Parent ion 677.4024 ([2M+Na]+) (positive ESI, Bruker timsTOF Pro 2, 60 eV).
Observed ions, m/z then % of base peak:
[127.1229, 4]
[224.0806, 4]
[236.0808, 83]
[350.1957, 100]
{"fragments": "350.1957 C18H25N5NaO+, 236.0808 C14H10N3O+, 224.0806 C11H11N3NaO+, 127.1229 C7H15N2+", "formula": "C18H25N5O", "smiles": "CCN1CCN(CCC(=O)Nc2ccn(-c3ccccc3)n2)CC1", "name": "3-(4-ethylpiperazin-1-yl)-N-(1-phenyl-1H-pyrazol-3-yl)propanamide"}
